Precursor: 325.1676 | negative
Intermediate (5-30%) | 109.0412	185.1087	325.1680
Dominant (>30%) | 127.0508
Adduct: [M-H]-
Neutral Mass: 326.1743
Formula: C18H22N4O2
Fragments: 185.1087 C12H13N2-, 127.0508 C5H7N2O2-, 109.0412 C5H5N2O-
Groups: amide, lactam, benzene ring, pyrazole
Smiles: Cc1cc(C)n(-c2ccc(CCNC(=O)C3CCC(=O)N3)cc2)n1
Instrument: Bruker timsTOF Pro 2
Collision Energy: 20 eV
Ccs: 187.7
